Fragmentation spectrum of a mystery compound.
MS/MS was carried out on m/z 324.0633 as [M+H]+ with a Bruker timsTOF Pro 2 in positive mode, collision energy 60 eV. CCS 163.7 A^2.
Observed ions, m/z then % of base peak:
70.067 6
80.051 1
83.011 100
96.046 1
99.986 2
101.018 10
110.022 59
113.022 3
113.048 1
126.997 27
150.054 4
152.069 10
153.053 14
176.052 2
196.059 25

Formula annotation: C11H12F3N3O3S
Substructure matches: amide; carbamate; pyrrolidine; thiazole; trifluoromethyl
Candidate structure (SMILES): O=C(Nc1nccs1)C1CCCN1C(=O)OCC(F)(F)F
